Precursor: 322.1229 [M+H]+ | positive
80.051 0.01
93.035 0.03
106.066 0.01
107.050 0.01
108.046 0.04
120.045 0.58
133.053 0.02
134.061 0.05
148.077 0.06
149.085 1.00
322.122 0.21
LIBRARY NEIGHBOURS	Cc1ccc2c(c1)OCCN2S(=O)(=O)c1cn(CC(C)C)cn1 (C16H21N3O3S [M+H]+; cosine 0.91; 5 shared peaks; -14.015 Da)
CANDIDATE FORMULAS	C15H19N3O3S (+2.8 ppm), C13H21FNO5P (+4.6 ppm), C8H22ClFN5O3P (+7.3 ppm), C11H23Cl2F2N3O (-9.3 ppm); 53 CHNOPSFCl formulas within 10 ppm
FORMULA	C15H19N3O3S
SMILES	CC1CN(S(=O)(=O)c2c[nH]c(C(C)C)n2)c2ccccc2O1
INSTRUMENT	Bruker timsTOF Pro 2
COLLISION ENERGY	stepped 20/40/60 eV
CCS	169.5
